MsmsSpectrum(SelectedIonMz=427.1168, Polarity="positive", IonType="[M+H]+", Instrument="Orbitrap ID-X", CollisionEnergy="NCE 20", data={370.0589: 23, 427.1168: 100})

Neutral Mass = 426.1095
Formula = C21H19ClN4O4
Smiles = COc1cc2nccc(Oc3ccc(NC(=O)NC4CC4)c(Cl)c3)c2cc1C(N)=O
Name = Lenvatinib
